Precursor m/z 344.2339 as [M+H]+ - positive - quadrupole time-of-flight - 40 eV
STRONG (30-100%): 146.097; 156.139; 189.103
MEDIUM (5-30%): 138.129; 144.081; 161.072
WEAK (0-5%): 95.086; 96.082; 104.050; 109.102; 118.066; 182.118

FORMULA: C20H29N3O2
GROUPS: aniline nitrogen; urea; benzene ring; piperidine; pyrrolidine
SMILES: O=C(NC1CCN(c2ccccc2)C1)N1CCC(C2CCCO2)CC1
